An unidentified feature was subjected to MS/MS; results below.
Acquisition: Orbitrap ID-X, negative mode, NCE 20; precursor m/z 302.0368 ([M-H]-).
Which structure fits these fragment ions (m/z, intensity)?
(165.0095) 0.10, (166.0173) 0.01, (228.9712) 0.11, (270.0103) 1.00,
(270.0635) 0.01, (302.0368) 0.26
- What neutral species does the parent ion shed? CH4O (methanol) to 270.0103
- What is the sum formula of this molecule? C11H14ClN3O3S
- Write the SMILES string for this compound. COC(C)CS(=O)(=O)Nc1cc(Cl)cc2cn[nH]c12
- Identified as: N-(5-chloro-1H-indazol-7-yl)-2-methoxypropane-1-sulfonamide
